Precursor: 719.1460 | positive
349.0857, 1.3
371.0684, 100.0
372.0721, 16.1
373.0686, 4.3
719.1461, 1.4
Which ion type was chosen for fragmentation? [2M+Na]+
Provide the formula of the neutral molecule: C16H16N2O5S
Instrument: Bruker timsTOF Pro 2
Energy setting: 20 eV
Collision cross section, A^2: 244.6
